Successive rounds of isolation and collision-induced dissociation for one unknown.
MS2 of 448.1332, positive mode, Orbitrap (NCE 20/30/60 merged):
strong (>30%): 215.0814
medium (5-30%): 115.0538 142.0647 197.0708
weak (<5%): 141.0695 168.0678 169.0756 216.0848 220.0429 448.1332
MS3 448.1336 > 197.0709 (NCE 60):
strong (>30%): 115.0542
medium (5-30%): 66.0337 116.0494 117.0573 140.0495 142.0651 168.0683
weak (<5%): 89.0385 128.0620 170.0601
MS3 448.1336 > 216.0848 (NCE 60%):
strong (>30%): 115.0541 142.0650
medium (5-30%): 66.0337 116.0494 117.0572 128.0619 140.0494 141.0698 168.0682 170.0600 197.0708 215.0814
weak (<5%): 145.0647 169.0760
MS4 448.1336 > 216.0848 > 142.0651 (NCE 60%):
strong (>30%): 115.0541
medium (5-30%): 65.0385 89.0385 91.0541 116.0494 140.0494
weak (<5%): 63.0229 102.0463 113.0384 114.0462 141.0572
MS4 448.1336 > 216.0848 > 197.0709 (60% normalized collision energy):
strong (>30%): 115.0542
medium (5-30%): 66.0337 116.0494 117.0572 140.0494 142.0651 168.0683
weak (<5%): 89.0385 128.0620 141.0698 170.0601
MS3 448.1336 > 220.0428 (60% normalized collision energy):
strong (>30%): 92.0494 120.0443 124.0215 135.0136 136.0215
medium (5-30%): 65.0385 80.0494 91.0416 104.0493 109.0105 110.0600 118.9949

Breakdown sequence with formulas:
C24H22N3O4S+ -(C12H13NO3S)-> C12H9N2O+
C24H22N3O4S+ -(C13H12N2O2)-> C11H10NO2S+
adduct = [M+H]+
formula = C24H21N3O4S
smiles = CCOc1c(C(=O)OC)sc2ccc(NC(=O)c3[nH]nc4c3CCc3ccccc3-4)cc12
name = METHYL 5-{1H,4H,5H-BENZO[G]INDAZOLE-3-AMIDO}-3-ETHOXY-1-BENZOTHIOPHENE-2-CARBOXYLATE
